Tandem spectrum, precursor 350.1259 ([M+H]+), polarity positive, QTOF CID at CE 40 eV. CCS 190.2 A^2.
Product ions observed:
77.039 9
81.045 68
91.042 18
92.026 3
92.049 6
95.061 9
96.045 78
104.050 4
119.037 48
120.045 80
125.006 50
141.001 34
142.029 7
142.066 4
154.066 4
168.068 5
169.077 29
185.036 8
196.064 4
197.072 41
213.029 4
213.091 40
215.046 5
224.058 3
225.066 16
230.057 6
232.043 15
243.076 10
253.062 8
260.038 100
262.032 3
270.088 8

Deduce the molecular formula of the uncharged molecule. C18H15N5O3
Write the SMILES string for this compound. n1c(-c2ccco2)cc(C(=O)NCc2ncc[nH]2)c2c(C3CC3)noc12
